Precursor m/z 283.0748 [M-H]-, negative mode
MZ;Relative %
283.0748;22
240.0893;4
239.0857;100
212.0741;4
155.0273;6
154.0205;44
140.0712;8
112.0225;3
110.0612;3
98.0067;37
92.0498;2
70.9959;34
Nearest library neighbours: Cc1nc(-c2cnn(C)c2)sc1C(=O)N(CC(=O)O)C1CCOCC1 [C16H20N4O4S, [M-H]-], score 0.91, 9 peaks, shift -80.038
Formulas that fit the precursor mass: C12H16N2O4S (-3.5 ppm), C8H9F5N6 (+4.2 ppm), C9H17FN2O5S (-7.5 ppm), C7H11F3N6O3 (-8.4 ppm), C15H15F3S (-9.1 ppm); 42 CHNOPSFCl formulas within 10 ppm
What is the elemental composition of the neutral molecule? C12H16N2O4S
Molecular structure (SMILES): Cc1ncsc1C(=O)N(CC(=O)O)C1CCOCC1
Instrument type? Bruker timsTOF Pro 2
Energy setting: stepped 20/40/60 eV
Collision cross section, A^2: 176.9
